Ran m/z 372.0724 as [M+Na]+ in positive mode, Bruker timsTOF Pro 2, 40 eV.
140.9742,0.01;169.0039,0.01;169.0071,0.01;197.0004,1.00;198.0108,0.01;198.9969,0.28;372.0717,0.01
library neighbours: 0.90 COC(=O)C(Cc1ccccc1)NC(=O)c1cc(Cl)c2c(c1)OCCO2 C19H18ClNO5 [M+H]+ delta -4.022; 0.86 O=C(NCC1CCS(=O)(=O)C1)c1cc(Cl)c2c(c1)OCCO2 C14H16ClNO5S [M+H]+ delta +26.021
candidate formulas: C8H18Cl2FN7O3 (-0.1 ppm), C16H16ClN3O4 (+0.7 ppm), C10H19F3N3O3PS (-1.4 ppm), C18H12FN5S (+9.8 ppm); 99 CHNOPSFCl formulas within 10 ppm
formula: C16H16ClN3O4
fragments: 197.0004 C9H6ClO3+
smiles: c1(C)nc(C2CCCN2C(=O)c2cc(Cl)c3c(c2)OCCO3)no1
